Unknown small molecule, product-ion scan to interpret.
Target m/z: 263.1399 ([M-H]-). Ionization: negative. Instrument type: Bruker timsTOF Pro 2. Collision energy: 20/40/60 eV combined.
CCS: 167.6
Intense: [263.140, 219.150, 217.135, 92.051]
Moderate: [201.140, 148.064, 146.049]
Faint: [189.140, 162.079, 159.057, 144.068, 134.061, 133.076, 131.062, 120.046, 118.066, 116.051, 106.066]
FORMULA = C14H20N2O3
SMILES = C(C(=O)O)N(CC(C)(C)C)C(=O)c1ccc(C)nc1
